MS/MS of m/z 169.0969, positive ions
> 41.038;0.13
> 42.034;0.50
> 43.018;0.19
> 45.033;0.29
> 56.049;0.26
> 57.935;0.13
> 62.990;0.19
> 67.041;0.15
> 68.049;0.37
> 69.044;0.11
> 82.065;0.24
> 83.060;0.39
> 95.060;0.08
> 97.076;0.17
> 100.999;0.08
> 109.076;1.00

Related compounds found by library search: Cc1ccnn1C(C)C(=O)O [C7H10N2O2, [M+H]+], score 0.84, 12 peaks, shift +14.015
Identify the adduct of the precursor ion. [M+H]+
What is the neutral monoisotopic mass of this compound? 168.0899
Proposed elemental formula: C8H12N2O2
For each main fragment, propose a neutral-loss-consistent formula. 109.076 C6H9N2+, 97.076 C5H9N2+, 83.060 C4H7N2+, 45.033 C2H5O+, 43.018 C2H3O+
Name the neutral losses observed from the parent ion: C2H4O2 (acetic acid) to 109.076
Structure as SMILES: CC(CC(=O)O)c1cnn(C)c1
Instrument: Orbitrap ID-X
Collision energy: NCE 60
